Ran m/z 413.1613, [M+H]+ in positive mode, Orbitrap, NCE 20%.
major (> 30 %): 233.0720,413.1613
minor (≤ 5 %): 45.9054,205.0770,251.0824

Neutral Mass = 412.1547
Formula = C21H21FN4O4
Precursor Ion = C21H22FN4O4+
Fragments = 233.0720 C12H10FN2O2+
Smiles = CCOc1cn(-c2ccc(F)cc2)nc1C(=O)N1CCN(C(=O)c2ccco2)CC1
